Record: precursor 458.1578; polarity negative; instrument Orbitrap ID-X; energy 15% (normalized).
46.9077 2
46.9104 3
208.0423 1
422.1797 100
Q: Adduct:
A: [M+Cl]-
Q: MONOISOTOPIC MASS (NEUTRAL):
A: 423.1882
Q: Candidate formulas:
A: C14H32ClF2N5O3S (+0.4 ppm), C20H24F3N5O2 (+0.4 ppm), C15H30FN7O2S2 (-0.6 ppm), C21H29NO8 (-2.2 ppm); 58 CHNOPSFCl formulas within 5 ppm
Q: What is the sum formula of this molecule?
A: C20H24F3N5O2
Q: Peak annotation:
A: 422.1797 C20H23F3N5O2-
Q: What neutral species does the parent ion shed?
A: ClH (hydrogen chloride) to 422.1797
Q: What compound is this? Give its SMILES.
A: CC1CCCCN1CC(=O)Nc1ccc(F)c(NC(=O)c2cnn(C)c2C(F)F)c1
